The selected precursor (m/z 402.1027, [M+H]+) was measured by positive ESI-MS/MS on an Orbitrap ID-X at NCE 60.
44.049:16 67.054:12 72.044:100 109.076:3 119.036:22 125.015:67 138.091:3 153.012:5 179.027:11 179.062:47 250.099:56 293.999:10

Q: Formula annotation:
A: C20H20ClN3O2S
Q: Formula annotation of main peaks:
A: 250.099 C14H17ClNO+; 179.062 C11H12Cl+; 179.027 C8H7N2OS+; 153.012 C6H5N2OS+; 125.015 C7H6Cl+; 72.044 C3H6NO+; 67.054 C5H7+; 44.049 C2H6N+
Q: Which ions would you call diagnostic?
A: 125.015 = chlorobenzyl
Q: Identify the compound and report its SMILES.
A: O=C(NCCn1cnc2ccsc2c1=O)C1(c2ccc(Cl)cc2)CCCC1
